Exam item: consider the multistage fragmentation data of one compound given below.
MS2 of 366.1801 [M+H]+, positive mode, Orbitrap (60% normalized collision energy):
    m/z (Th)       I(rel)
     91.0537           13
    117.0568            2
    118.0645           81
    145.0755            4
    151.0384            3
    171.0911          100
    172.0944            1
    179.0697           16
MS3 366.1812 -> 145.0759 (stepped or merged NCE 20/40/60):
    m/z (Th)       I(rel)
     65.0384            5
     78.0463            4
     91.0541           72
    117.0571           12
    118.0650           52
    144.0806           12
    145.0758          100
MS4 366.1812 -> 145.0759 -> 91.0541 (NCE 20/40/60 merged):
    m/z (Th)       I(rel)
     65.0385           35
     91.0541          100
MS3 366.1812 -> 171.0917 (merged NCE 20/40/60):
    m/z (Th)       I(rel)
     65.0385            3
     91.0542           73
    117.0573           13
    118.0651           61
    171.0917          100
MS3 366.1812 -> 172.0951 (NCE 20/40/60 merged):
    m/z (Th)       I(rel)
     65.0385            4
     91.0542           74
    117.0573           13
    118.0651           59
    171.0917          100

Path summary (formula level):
C21H24N3O3+ -(C12H15NO3)-> C9H9N2+ -(C2H2N2)-> C7H7+
C21H24N3O3+ -(C10H13NO3)-> C11H11N2+
1. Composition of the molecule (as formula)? C21H23N3O3
2. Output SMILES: COC(=O)c1cc(CNC(C)c2ncc(-c3ccccc3)[nH]2)ccc1OC
